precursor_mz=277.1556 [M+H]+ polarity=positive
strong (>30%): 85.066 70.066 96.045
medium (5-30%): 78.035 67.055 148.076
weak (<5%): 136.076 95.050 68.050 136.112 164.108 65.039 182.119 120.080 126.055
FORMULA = C15H20N2O3
DIAGNOSTIC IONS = 70.066 = pyrrolinium (proline/pyrrolidine immonium)
SMILES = CC1CCC(C(=O)N2CCC(Oc3ccccn3)C2)O1
INSTRUMENT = Bruker timsTOF Pro 2
COLLISION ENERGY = 40 eV
CCS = 163.8
